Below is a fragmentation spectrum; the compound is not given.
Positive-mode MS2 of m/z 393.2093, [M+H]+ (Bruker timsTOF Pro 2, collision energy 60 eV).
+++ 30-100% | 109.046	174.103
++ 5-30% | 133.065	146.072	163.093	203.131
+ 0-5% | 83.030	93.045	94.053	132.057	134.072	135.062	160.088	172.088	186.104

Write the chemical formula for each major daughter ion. 163.093 C11H12F+; 133.065 C9H9O+; 109.046 C7H6F+. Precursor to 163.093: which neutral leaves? C12H14N4O. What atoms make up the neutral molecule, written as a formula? C23H25FN4O. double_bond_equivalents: 13. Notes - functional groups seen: amide, benzene ring, pyridine, piperidine, aryl fluoride. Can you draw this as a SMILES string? O=C(N1CCCC(c2nnc3ccccn23)C1)C1(c2ccc(F)cc2)CCCC1.
